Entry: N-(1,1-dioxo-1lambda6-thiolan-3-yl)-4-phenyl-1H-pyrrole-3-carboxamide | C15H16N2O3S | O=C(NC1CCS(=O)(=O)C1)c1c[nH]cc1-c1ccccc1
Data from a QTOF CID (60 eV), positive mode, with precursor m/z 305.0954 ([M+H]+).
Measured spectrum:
170.061 104 "C11H8NO+"; 142.066 132 "C10H8N+"; 140.051 82 "C10H6N+"; 116.049 90; 115.055 999
